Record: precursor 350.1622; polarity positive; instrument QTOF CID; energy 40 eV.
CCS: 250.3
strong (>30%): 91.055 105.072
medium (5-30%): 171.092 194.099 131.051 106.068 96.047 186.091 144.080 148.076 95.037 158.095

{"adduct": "[M+H]+", "neutral_mass": "349.1539", "formula": "C19H19N5O2", "fragments": "186.091 C12H12NO+, 171.092 C11H11N2+, 148.076 C9H10NO+, 144.080 C10H10N+, 131.051 C9H7O+, 106.068 C7H8N+, 105.072 C8H9+, 91.055 C7H7+", "groups": "amide, lactam, benzene ring", "smiles": "O=C(Cn1nnc2ccccc21)NC1CC(=O)N(Cc2ccccc2)C1"}
